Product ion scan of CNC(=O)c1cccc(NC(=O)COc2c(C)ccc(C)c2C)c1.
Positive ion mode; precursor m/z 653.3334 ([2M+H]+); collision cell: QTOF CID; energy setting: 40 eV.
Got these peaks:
Large (>30%): 149.0962, 296.1282, 327.1701. Medium (5-30%): 163.0864. Small (<5%): 119.0860, 177.0928, 192.0925.
Collision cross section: 263.3
